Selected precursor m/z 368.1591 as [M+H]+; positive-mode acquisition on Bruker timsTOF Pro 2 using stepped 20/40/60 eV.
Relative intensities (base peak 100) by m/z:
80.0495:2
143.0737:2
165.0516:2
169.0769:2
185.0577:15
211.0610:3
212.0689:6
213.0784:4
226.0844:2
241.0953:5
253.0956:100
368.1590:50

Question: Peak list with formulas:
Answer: 253.0956 C13H12F3N2+, 241.0953 C12H12F3N2+, 212.0689 C11H9F3N+
Question: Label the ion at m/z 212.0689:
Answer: C11H9F3N+
Question: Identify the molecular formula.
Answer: C18H20F3N3O2
Question: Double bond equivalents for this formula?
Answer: 9
Question: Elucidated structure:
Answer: c1(-n2nc(C)cc2C)ccc(CNC(=O)C2CCCO2)c(C(F)(F)F)c1
